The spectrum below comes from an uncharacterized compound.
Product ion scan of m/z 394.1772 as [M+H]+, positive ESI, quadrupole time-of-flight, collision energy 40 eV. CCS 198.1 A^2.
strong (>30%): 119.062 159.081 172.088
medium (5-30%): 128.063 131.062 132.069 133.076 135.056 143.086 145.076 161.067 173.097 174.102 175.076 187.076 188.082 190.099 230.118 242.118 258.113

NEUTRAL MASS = 393.1689
PRECURSOR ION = C22H24N3O4+
FRAGMENTS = 230.118 C14H16NO2+; 175.076 C11H11O2+; 172.088 C10H10N3+; 159.081 C11H11O+; 119.062 C7H7N2+
FORMULA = C22H23N3O4
RDBE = 13
GROUPS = tertiary amine; aniline nitrogen; nitro; benzene ring; piperazine
SMILES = CCc1ccc2c(CN3CCN(c4ccccc4[N+](=O)[O-])CC3)cc(=O)oc2c1
